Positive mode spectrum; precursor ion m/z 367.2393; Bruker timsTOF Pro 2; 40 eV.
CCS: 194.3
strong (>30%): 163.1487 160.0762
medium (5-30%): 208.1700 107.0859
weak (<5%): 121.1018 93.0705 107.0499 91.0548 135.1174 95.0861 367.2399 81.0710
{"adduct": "[M+H]+", "candidate_formulas": "C17H36Cl2N4 (+0.9 ppm), C16H30N8S (+1.7 ppm), C23H30N2O2 (+3.5 ppm), C20H31F5 (-7.0 ppm), C17H35ClN2O4 (+9.5 ppm); 30 CHNOPSFCl formulas within 10 ppm", "formula": "C23H30N2O2", "fragments": "208.1700 C13H22NO+; 163.1487 C12H19+; 160.0762 C10H10NO+; 107.0859 C8H11+", "groups": "amide; benzene ring", "smiles": "Cc1cccc2oc(CCNC(=O)C34CC5CC(C)(CC(C)(C5)C3)C4)nc12"}
